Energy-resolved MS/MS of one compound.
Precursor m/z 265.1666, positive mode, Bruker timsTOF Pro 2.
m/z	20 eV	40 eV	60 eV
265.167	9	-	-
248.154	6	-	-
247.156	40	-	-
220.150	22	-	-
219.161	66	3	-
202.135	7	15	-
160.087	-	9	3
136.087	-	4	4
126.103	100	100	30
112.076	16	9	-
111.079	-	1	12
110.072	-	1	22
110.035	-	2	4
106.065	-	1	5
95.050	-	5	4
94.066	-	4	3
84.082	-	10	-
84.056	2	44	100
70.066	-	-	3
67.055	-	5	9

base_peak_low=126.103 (C6H12N3+); base_peak_high=84.056 (C3H6N3+)
- Ion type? [M+H]+
- Give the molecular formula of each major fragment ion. 247.156 C13H19N4O+, 219.161 C12H19N4+, 202.135 C12H16N3+, 126.103 C6H12N3+, 112.076 C6H10NO+, 110.072 C5H8N3+, 84.056 C3H6N3+
- Formula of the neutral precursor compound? C13H20N4O2
- Deduced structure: CC(C)c1cc(NC(=O)C2CCCCC(=O)N2)[nH]n1
- What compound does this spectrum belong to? 7-oxo-N-[3-(propan-2-yl)-1H-pyrazol-5-yl]azepane-2-carboxamide
